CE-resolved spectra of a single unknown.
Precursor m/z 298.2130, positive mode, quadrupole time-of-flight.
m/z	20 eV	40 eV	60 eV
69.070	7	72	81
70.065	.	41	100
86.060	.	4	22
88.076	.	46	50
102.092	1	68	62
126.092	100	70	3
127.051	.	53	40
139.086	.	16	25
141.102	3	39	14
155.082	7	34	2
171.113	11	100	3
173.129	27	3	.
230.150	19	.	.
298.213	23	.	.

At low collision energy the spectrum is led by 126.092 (C7H12NO+); at high energy, 70.065 (C4H8N+) takes over.
- Which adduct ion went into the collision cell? [M+H]+
- Fragment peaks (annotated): 230.150 C10H20N3O3+, 173.129 C8H17N2O2+, 171.113 C8H15N2O2+, 155.082 C7H11N2O2+, 141.102 C7H13N2O+, 139.086 C7H11N2O+, 127.051 C5H7N2O2+, 126.092 C7H12NO+
- What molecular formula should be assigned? C15H27N3O3
- Structure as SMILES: COCCN1CCCN(C(=O)N(C)C2CCCC2)CC1=O
